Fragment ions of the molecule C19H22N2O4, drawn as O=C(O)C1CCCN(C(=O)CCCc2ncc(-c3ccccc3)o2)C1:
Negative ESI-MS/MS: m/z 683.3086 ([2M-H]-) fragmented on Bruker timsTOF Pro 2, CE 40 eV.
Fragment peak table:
<peaks>
<ion mz="128.072" intensity="16" ion="C6H10NO2-"/>
<ion mz="297.160" intensity="4" ion="C18H21N2O2-"/>
<ion mz="341.150" intensity="100" ion="C19H21N2O4-"/>
</peaks>
Ion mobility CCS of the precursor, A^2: 253.4
